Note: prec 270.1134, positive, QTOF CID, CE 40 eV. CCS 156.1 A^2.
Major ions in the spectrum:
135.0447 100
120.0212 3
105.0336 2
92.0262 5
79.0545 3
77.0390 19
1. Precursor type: [M+H]+
2. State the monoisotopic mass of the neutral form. 269.1052
3. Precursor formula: C16H16NO3+
4. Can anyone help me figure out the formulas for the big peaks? 135.0447 C8H7O2+; 92.0262 C6H4O+; 77.0390 C6H5+
5. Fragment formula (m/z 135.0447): C8H7O2+
6. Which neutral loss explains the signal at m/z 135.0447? C8H9NO
7. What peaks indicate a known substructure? 135.0447 = methylenedioxybenzyl or methoxybenzoyl; 77.0390 = phenyl
8. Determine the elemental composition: C16H15NO3
9. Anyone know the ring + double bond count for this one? 10
10. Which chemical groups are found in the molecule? amide, methoxy, benzene ring
11. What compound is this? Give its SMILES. c1ccc(OC)c(C(=O)N2CCOc3ccccc32)c1
